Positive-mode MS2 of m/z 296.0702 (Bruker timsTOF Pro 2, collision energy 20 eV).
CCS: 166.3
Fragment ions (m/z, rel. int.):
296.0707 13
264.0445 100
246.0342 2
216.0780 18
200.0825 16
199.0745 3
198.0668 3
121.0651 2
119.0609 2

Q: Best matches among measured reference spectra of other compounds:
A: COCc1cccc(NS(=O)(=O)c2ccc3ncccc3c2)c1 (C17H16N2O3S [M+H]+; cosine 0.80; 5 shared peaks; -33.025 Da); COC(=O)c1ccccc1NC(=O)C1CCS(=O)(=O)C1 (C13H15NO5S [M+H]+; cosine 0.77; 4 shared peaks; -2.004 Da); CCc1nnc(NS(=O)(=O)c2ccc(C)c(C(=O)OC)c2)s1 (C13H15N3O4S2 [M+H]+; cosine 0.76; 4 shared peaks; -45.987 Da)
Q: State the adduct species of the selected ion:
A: [M+H]+
Q: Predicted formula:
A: C12H13N3O4S
Q: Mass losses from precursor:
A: CH4O (methanol) to 264.0445
Q: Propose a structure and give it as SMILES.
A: c1(NS(=O)(=O)c2cccc(COC)c2)ccc(O)nn1
